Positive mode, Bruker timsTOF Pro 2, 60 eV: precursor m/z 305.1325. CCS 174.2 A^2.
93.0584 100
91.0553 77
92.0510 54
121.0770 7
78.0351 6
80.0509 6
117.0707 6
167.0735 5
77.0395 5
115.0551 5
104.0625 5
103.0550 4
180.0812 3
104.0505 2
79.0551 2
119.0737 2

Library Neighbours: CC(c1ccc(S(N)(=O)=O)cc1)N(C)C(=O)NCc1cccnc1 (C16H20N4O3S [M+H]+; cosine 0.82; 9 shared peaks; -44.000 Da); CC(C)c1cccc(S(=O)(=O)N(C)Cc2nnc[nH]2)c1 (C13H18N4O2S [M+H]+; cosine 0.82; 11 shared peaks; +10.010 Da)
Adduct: [M+H]+
Formula: C16H20N2O2S
Fragments: 121.0770 C7H9N2+; 93.0584 C6H7N+; 92.0510 C6H6N+; 91.0553 C7H7+; 78.0351 C5H4N+
Diagnostic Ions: 91.0553 = benzyl/tropylium; 77.0395 = phenyl
Smiles: CCCc1ccc(S(=O)(=O)N(C)Cc2ccccn2)cc1
